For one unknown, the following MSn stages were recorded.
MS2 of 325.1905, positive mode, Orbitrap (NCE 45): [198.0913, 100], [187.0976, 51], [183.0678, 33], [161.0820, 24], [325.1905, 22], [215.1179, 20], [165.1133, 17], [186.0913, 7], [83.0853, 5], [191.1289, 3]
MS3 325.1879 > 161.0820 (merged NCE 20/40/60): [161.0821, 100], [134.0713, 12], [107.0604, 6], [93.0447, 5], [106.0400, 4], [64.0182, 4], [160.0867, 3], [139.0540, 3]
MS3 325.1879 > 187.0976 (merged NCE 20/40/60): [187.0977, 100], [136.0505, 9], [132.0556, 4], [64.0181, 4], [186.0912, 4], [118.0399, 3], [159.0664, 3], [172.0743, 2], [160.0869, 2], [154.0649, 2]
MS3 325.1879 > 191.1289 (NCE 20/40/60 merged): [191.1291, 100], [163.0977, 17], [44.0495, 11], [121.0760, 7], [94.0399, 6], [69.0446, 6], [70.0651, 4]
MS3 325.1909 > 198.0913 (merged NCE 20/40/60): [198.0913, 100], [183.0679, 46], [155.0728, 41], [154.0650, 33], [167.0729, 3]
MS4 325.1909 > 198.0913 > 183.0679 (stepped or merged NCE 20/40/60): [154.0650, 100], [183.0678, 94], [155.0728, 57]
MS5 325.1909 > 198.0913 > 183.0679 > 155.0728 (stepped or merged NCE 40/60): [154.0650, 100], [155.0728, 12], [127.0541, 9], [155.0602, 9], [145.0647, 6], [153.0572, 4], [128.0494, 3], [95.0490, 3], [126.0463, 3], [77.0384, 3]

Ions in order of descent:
C20H25N2O2+ -(C7H13NO)-> C13H12NO+ -(CH3)-> C12H9NO+ -(CO)-> C11H9N+
1. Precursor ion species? [M+H]+
2. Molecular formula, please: C20H24N2O2
3. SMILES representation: COc1ccc(-c2ncccc2CNC(=O)CC2CCCC2)cc1
4. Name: 2-CYCLOPENTYL-N-{[2-(4-METHOXYPHENYL)PYRIDIN-3-YL]METHYL}ACETAMIDE
